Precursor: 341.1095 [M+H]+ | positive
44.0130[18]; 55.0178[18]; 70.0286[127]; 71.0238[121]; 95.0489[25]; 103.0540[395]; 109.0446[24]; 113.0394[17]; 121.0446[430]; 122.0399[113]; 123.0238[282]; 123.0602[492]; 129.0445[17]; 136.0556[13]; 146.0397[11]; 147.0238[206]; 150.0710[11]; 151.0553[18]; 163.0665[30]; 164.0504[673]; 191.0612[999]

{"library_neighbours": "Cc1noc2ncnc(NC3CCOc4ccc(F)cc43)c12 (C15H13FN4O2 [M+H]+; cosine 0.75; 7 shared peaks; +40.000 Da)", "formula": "C19H14F2N2O2", "smiles": "c1cc(F)ccc1C(=O)C(C)n1cnc(-c2ccc(F)cc2)cc1=O", "instrument": "Orbitrap ID-X", "collision_energy": "NCE 60%"}
